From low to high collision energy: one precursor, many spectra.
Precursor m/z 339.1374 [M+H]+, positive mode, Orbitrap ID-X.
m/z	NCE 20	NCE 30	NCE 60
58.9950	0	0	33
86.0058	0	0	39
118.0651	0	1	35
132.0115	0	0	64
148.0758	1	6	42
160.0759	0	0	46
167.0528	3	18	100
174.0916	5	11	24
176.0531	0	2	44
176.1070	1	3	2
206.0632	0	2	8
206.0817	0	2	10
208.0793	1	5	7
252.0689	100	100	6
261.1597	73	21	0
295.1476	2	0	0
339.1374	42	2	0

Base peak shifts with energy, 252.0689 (C12H14NO3S+) first, then 167.0528 (C9H11OS+) at the top of the ramp.
Question: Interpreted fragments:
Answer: 261.1597 C15H21N2O2+, 252.0689 C12H14NO3S+, 206.0817 C11H12NO3+, 176.0531 C10H10NS+, 174.0916 C11H12NO+, 167.0528 C9H11OS+, 160.0759 C10H10NO+, 148.0758 C9H10NO+
Question: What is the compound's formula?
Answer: C16H22N2O4S
Question: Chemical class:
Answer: Carboxylic acids and derivatives / Amino acids, peptides, and analogues
Question: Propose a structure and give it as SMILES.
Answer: C1SC(c2ccc(OC)c(CN3CCOCC3)c2)NC1C(=O)O
